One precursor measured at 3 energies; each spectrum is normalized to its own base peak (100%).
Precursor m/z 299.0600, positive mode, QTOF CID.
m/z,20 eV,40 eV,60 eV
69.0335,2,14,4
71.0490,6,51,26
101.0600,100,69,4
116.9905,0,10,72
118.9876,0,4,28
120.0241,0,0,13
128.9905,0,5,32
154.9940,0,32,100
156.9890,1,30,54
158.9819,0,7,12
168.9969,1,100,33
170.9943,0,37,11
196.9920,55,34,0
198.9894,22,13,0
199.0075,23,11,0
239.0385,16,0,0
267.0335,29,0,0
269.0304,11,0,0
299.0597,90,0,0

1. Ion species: [M+H]+
2. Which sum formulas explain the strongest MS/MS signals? 267.0335 C12H9ClFN2O2+; 239.0385 C11H9ClFN2O+; 199.0075 C8H5ClFN2O+; 196.9920 C8H3ClFN2O+; 168.9969 C7H3ClFN2+; 128.9905 C6H3ClF+; 101.0600 C5H9O2+; 71.0490 C4H7O+
3. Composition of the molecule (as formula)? C13H12ClFN2O3
4. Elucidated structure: COC1(c2nnc(-c3ccc(F)cc3Cl)o2)CCOC1
5. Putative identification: 2-(2-chloro-4-fluorophenyl)-5-(3-methoxyoxolan-3-yl)-1,3,4-oxadiazole
